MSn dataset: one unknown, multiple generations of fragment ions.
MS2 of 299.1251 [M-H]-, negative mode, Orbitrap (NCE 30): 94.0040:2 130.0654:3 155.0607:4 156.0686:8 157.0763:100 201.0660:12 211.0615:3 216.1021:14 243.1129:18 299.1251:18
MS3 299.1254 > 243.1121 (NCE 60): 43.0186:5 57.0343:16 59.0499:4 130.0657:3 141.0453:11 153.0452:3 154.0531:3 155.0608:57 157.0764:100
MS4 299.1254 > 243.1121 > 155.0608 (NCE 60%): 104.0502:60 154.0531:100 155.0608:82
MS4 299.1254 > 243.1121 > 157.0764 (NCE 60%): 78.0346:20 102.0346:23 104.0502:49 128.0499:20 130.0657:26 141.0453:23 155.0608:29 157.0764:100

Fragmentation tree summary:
C14H15N6O2- -(C2H2NO)-> C12H13N5O- -(C2H6N3O)-> C10H7N2-
C14H15N6O2- -(C2H2NO)-> C12H13N5O- -(C2H4N3O)-> C10H9N2-
Formula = C14H16N6O2
Smiles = CC1=C(C(=O)OC(C)C)C(c2cccnc2)n2nnnc2N1
Name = isopropyl 5-methyl-7-(3-pyridinyl)-4,7-dihydrotetraazolo[1,5-a]pyrimidine-6-carboxylate
